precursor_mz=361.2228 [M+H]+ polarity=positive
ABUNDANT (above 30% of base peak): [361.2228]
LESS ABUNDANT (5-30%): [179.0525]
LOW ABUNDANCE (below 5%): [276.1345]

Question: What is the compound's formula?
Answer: C19H28N4O3
Question: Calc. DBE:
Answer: 8
Question: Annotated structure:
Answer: COc1ccnc(N2CCN(C(=O)C3CC(=O)N(CC(C)C)C3)CC2)c1
Question: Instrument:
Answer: Orbitrap ID-X
Question: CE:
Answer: NCE 15
